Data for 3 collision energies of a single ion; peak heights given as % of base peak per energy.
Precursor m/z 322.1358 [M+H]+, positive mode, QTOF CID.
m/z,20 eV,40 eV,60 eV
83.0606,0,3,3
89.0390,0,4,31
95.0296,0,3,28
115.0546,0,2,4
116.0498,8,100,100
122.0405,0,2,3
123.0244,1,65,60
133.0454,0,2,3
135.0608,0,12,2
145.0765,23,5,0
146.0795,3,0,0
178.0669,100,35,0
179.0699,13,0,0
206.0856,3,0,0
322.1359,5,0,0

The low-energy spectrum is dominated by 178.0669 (C10H9FNO+), the high-energy spectrum by 116.0498 (C8H6N+).
1. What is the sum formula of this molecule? C19H16FN3O
2. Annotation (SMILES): c1cc(C#N)ccc1CNCCc1coc(-c2ccc(F)cc2)n1
